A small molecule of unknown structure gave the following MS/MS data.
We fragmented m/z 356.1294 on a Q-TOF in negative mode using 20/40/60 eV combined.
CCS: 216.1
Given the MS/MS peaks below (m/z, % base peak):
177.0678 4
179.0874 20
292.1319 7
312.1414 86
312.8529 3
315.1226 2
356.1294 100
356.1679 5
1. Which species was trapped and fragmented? [M-H]-
2. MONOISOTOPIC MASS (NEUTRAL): 357.1376
3. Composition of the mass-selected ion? C20H19FNO4-
4. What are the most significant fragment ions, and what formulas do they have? 312.1414 C19H19FNO2-; 292.1319 C19H18NO2-; 179.0874 C11H12FO-
5. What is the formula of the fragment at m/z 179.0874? C11H12FO-
6. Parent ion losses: CO2 (carbon dioxide) to 312.1414
7. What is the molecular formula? C20H20FNO4
8. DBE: 11
9. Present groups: carboxylic acid; amide; benzene ring; aryl fluoride
10. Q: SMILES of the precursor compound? c1(C(=O)NCC2(c3cccc(F)c3)CCOCC2)ccc(C(=O)O)cc1
